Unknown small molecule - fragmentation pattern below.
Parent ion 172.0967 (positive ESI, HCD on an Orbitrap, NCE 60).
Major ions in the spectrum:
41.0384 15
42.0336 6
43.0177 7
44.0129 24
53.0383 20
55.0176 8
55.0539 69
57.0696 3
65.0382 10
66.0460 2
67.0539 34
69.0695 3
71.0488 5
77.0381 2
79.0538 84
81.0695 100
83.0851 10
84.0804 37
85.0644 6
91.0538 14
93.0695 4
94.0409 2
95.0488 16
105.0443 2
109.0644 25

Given [M+H]+, one obtains M = 172.0967 - 1.0073 = 171.0894 Da.
C8H13NO3 is the only composition matching at 5 ppm (delta -0.7 ppm, RDBE 3).
Candidate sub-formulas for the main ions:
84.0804 C5H10N+, loss of C3H4O3
81.0695 C6H9+, loss of C2H5NO3
79.0538 C6H7+, loss of C2H7NO3
67.0539 C5H7+, loss of C3H7NO3
55.0539 C4H7+, loss of C4H7NO3
Top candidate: 3-(2-methyl-5-oxopyrrolidin-2-yl)propanoic acid, C8H13NO3, SMILES CC1(CCC(=O)O)CCC(=O)N1
